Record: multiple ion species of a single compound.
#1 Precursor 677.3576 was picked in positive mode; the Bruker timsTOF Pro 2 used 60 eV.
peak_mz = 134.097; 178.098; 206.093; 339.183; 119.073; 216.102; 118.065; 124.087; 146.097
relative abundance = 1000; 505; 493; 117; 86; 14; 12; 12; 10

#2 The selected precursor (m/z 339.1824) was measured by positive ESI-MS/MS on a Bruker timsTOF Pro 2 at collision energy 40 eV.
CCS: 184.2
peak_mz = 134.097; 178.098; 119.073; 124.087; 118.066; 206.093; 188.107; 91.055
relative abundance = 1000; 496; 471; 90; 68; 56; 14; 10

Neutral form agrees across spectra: 338.1752 from 677.3576 as [2M+H]+, 338.1751 from 339.1824 as [M+H]+.
1. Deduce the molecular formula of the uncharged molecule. C19H22N4O2
2. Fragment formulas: from the [2M+H]+ precursor, 339.183 C19H23N4O2+; 206.093 C10H12N3O2+; 178.098 C9H12N3O+; 134.097 C9H12N+; 119.073 C8H9N+
3. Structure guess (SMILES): CCc1ccccc1N1CC(C(=O)N2CCCc3n[nH]cc32)CC1=O
